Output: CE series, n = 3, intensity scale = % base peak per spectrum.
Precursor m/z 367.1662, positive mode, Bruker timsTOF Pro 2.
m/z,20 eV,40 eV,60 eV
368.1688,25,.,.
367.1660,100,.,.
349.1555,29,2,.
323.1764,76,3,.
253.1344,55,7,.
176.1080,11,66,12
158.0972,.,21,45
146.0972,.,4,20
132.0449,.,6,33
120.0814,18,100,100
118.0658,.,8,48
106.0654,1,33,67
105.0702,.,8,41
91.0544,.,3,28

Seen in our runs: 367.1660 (C21H23N2O4+) tops the low-energy scan, 120.0814 (C8H10N+) tops the high-energy scan.
Q: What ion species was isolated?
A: [M+H]+
Q: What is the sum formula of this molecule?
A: C21H22N2O4
Q: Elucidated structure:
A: CC(C)(C(=O)O)C(=O)Nc1ccc(CC(=O)N2CCc3ccccc32)cc1
Q: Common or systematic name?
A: 2-({4-[2-(2,3-dihydro-1H-indol-1-yl)-2-oxoethyl]phenyl}carbamoyl)-2,2-dimethylacetic acid
